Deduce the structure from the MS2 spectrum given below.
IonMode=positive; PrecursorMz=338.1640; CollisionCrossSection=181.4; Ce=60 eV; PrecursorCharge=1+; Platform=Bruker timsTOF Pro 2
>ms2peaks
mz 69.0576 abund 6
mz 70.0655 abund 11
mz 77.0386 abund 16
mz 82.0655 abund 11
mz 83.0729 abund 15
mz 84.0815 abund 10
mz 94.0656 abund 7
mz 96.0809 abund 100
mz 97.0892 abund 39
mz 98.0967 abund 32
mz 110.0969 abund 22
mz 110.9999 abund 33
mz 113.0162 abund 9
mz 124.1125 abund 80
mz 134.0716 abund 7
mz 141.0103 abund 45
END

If [M+H]+ is correct, the neutral compound is 338.1640 - 1.0073 = 337.1567 Da.
37 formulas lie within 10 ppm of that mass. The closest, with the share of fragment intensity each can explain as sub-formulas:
C17H24ClN3O2 +3.0 ppm, 100%
C16H24N3O3P +3.5 ppm, 100%
C15H20FN5O3 +5.1 ppm, 100%
C13H22F3N5S +5.7 ppm, 100%
C20H20FN3O -6.9 ppm, 100%
Although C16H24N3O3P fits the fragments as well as C17H24ClN3O2 does, the formula is C17H24ClN3O2 (+3.0 ppm, RDBE 7).
Peak-by-peak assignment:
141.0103 C7H6ClO+, loss of C10H19N3O
124.1125 C8H14N+, loss of C9H11ClN2O2
110.9999 C6H4Cl+, loss of C11H21N3O2
110.0969 C7H12N+, loss of C10H13ClN2O2
98.0967 C6H12N+, loss of C11H13ClN2O2
97.0892 C6H11N+, loss of C11H14ClN2O2
96.0809 C6H10N+, loss of C11H15ClN2O2
83.0729 C5H9N+, loss of C12H16ClN2O2
77.0386 C6H5+, loss of C11H20ClN3O2; phenyl
Fragmentation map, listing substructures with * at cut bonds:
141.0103 *COc1cccc(Cl)c1
124.1125 *CCCN1CCCC(*)C1
110.9999 *c1cccc(Cl)c1
110.0969 *CCN1CCCC(*)C1
Spectrum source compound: O=C1NCCN1C1CCCN(CCCOc2cccc(Cl)c2)C1, C17H24ClN3O2.
